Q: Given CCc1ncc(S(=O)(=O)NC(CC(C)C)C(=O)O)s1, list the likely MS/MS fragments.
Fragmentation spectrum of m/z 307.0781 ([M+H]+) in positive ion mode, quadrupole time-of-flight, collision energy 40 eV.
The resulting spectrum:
add_peak(99.014, 6.2); add_peak(112.022, 7.5); add_peak(113.030, 100.0); add_peak(114.037, 52.8); add_peak(177.999, 17.7); add_peak(193.010, 29.8); add_peak(205.011, 4.5); add_peak(261.073, 23.9)
Ion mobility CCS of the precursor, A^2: 170.8
